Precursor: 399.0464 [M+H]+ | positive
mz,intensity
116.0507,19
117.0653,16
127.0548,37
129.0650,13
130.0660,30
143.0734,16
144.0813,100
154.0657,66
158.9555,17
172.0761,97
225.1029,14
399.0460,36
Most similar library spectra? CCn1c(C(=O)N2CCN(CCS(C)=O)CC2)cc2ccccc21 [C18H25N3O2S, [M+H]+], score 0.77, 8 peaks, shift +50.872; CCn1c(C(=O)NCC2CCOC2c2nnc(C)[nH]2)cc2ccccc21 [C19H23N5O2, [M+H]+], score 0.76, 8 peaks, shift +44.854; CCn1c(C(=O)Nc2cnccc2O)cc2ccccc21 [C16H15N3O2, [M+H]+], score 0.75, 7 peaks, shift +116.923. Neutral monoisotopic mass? 398.0378. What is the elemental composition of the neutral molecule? C18H15BrN4O2. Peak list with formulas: 172.0761 C11H10NO+, 154.0657 C11H8N+, 144.0813 C10H10N+, 130.0660 C9H8N+, 127.0548 C10H7+. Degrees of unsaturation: 13. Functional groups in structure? amide; benzene ring; pyrazole; aryl bromide. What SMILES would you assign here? O=C(c1cc(Cn2cc(Br)cn2)on1)N1CC2(CC2)c2ccccc21. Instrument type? Bruker timsTOF Pro 2. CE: stepped 20/40/60 eV. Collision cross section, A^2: 188.7.
